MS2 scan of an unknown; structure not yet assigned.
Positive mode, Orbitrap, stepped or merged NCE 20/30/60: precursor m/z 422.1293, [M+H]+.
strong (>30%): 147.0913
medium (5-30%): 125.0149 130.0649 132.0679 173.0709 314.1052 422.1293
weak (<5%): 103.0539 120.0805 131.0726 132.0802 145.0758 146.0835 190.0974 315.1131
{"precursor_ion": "C20H25ClN3O3S+", "fragments": "314.1052 C17H17ClN3O+; 147.0913 C9H11N2+; 130.0649 C9H8N+", "formula": "C20H24ClN3O3S", "rdbe": "10", "smiles": "CCCS(=O)(=O)N1CCCc2cc(NC(=O)NCc3ccc(Cl)cc3)ccc21"}
